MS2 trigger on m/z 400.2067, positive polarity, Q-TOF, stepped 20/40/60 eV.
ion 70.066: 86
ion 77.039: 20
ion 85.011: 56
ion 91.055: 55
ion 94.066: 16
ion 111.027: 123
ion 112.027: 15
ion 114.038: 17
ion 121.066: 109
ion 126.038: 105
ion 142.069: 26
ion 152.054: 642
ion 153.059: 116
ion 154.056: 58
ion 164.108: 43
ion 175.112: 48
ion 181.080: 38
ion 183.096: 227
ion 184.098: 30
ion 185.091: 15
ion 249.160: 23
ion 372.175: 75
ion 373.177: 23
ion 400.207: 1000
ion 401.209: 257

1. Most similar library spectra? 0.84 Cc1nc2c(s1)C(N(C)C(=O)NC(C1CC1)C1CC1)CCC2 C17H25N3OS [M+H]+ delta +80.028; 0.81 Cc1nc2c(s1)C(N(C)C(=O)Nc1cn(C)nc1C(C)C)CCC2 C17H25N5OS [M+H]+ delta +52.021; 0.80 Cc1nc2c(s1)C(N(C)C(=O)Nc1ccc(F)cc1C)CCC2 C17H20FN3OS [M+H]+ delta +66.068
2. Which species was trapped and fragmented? [M+H]+
3. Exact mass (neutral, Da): 399.1980
4. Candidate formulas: C22H29N3O2S (+3.4 ppm), C17H35FNO4PS (-3.6 ppm), C21H31ClFNO3 (+4.4 ppm), C13H29N5O9 (+7.3 ppm); 76 CHNOPSFCl formulas within 10 ppm
5. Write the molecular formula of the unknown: C22H29N3O2S
6. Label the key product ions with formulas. 372.175 C20H26N3O2S+; 183.096 C9H15N2S+; 154.056 C7H10N2S+; 152.054 C8H10NS+; 126.038 C6H8NS+; 121.066 C8H9O+; 111.027 C6H7S+; 70.066 C4H8N+
7. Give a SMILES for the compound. COc1ccccc1C1(CNC(=O)N(C)C2CCCc3nc(C)sc32)CCC1
